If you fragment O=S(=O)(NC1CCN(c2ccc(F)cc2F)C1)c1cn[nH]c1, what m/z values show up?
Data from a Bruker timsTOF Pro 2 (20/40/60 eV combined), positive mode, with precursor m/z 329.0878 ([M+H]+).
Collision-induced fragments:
113.020 12
127.036 22
140.031 65
142.047 24
180.063 11
182.078 77
198.097 11
329.089 100
Ion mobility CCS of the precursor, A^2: 168.6
